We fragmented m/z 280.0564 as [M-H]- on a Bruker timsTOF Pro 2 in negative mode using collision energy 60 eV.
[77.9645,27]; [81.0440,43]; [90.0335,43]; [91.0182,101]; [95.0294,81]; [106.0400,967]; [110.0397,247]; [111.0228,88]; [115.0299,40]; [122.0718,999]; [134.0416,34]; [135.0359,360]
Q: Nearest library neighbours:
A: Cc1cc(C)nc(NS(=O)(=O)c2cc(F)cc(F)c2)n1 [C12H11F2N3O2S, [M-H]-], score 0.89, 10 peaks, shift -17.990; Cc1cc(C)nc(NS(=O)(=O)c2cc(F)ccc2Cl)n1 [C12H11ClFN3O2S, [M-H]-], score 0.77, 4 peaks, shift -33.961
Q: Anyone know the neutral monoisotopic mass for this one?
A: 281.0634
Q: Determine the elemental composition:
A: C12H12FN3O2S
Q: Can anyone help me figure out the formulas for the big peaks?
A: 122.0718 C6H8N3-, 106.0400 C5H4N3-, 95.0294 C6H4F-
Q: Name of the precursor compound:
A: N-(4,6-dimethylpyrimidin-2-yl)-3-fluorobenzene-1-sulfonamide
Q: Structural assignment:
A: Cc1cc(C)nc(NS(=O)(=O)c2cccc(F)c2)n1
